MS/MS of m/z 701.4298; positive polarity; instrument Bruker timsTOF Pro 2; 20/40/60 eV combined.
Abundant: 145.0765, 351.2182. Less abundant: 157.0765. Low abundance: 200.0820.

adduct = [2M+H]+
formula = C21H26N4O
fragments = 351.2182 C21H27N4O+, 200.0820 C11H10N3O+, 157.0765 C10H9N2+, 145.0765 C9H9N2+
smiles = O=C(NCc1cnn(-c2ccccc2)c1)NC1CC2CC1C1CCCC21
name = 3-[(1-phenyl-1H-pyrazol-4-yl)methyl]-1-{tricyclo[5.2.1.0,2,6]decan-8-yl}urea
